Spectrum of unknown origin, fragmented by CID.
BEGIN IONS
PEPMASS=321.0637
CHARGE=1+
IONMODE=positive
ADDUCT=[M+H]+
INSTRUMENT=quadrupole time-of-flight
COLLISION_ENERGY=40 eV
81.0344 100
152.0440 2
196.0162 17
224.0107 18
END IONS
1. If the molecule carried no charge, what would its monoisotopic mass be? 320.0555
2. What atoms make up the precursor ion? C11H12F3N4O2S+
3. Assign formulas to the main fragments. 224.0107 C6H5F3N3OS+; 196.0162 C5H5F3N3S+
4. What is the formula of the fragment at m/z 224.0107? C6H5F3N3OS+
5. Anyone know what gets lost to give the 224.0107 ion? C5H7NO
6. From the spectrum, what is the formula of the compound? C11H11F3N4O2S
7. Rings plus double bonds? 7
8. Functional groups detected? amide, thioether, furan, trifluoromethyl
9. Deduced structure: c1coc(CNC(=O)CSc2nncn2CC(F)(F)F)c1
